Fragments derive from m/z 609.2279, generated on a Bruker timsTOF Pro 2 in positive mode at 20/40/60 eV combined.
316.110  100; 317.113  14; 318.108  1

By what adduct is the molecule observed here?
[2M+Na]+
Which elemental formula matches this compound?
C14H19N3O2S
